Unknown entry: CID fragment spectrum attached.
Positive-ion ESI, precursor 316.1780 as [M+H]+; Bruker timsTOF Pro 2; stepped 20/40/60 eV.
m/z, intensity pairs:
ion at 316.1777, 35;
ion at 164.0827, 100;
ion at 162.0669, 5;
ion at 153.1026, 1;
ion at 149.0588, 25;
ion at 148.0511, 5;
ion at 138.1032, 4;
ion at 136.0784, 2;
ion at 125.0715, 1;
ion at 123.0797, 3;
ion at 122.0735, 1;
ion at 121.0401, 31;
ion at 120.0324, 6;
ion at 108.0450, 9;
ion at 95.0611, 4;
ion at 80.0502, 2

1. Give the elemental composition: C16H21N5O2
2. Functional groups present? aniline nitrogen, urea, pyridine
3. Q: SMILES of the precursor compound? CCOc1ncccc1CNC(=O)Nc1ccc(N(C)C)nc1
